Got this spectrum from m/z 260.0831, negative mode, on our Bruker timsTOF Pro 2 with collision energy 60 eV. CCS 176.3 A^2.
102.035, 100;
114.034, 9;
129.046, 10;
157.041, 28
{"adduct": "[M-H]-", "formula": "C16H11N3O", "fragments": "157.041 C9H5N2O-, 129.046 C8H5N2-, 114.034 C8H4N-, 102.035 C7H4N-", "rdbe": "13", "name": "4-cyano-N-(1H-indol-5-yl)benzamide", "smiles": "N#Cc1ccc(C(=O)Nc2ccc3[nH]ccc3c2)cc1"}
